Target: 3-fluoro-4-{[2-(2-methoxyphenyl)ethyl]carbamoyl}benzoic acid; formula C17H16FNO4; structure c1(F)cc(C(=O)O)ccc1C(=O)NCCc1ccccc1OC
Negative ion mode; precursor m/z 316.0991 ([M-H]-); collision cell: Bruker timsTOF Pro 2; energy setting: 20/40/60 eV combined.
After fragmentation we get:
- up to 5%: 92.050 121.065 131.038 144.045
- 5 to 30%: 88.019 95.030 106.042 252.102
- over 30%: 89.026 117.022 272.110 316.099
Ion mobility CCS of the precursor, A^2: 191.7
